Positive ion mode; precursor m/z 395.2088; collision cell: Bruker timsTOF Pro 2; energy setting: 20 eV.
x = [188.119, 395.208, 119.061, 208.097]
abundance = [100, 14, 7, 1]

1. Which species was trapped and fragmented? [M+H]+
2. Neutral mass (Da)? 394.2005
3. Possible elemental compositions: C16H32Cl2N6O (+0.1 ppm), C22H26N4O3 (+2.6 ppm), C20H28F2N4S (+3.2 ppm), C21H31ClF4 (-8.9 ppm); 70 CHNOPSFCl formulas within 10 ppm
4. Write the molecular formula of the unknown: C22H26N4O3
5. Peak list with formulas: 188.119 C11H14N3+, 119.061 C7H7N2+
6. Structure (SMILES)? c1(C)[nH]c(C(=O)N2CCCC2c2nc3ccccc3[nH]2)c(C)c1C(=O)OC(C)C
7. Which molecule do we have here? propan-2-yl 5-[2-(1H-1,3-benzodiazol-2-yl)pyrrolidine-1-carbonyl]-2,4-dimethyl-1H-pyrrole-3-carboxylate
